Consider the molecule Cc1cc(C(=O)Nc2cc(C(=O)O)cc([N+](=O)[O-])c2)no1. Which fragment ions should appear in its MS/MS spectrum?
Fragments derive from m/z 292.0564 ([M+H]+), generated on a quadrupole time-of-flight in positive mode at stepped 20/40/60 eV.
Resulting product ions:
+++ over 30%:
110.0240
++ 5 to 30%:
165.0298	274.0459
+ up to 5%:
119.0359
CCS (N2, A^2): 169.7
